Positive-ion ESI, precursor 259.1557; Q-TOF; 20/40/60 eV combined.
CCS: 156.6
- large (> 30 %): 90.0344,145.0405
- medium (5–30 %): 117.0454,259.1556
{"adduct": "[M+H]+", "formula": "C14H18N4O", "fragments": "145.0405 C8H5N2O+; 117.0454 C7H5N2+", "smiles": "CC1CN(C)CCN1C(=O)c1cccc2cn[nH]c12", "name": "7-(2,4-dimethylpiperazine-1-carbonyl)-1H-indazole"}
